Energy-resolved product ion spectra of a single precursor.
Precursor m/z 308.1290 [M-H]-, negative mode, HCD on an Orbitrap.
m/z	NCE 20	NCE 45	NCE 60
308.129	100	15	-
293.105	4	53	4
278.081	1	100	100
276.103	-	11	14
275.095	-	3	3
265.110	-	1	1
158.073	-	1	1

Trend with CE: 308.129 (C19H18NO3-) dominant early, 278.081 (C17H12NO3-) dominant late.
- Major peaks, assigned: 293.105 C18H15NO3-, 278.081 C17H12NO3-, 276.103 C18H14NO2-
- Formula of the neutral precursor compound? C19H19NO3
- Enter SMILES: COc1ccc2c(=O)c(-c3c(C)cc(C)cc3C)c(O)[nH]c2c1
